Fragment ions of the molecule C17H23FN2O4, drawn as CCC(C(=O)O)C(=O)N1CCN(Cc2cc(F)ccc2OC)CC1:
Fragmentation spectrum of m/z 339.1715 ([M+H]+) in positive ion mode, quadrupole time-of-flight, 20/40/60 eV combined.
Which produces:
strong (>30%): 109.045 139.056 225.140
medium (5-30%): 83.029 111.061 339.172
weak (<5%): 91.054 295.182
